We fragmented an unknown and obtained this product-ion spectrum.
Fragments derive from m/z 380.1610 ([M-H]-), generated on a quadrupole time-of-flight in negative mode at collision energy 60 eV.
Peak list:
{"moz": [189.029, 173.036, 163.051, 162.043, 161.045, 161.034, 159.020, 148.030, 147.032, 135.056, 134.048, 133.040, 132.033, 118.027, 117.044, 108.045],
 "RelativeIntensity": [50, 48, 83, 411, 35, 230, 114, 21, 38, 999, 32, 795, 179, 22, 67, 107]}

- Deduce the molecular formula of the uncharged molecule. C21H23N3O4
- Structure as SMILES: OC1CCN(C(C(=O)Nc2cccc3c2OCC(=O)N3)c2ccccc2)CC1
